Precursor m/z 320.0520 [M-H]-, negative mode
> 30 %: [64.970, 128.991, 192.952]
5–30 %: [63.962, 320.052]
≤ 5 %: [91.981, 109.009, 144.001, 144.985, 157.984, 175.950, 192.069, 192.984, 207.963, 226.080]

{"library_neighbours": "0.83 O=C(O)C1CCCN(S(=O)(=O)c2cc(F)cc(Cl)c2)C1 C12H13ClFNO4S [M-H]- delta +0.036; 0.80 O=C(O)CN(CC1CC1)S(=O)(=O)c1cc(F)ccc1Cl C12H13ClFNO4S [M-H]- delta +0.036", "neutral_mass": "321.0602", "formula": "C13H17ClFNO3S", "precursor_ion": "C13H16ClFNO3S-", "rdbe": "5", "smiles": "CC1(CNS(=O)(=O)c2ccc(F)c(Cl)c2)CCOCC1", "name": "3-CHLORO-4-FLUORO-N-[(4-METHYLOXAN-4-YL)METHYL]BENZENE-1-SULFONAMIDE", "instrument": "Orbitrap ID-X", "collision_energy": "NCE 60"}
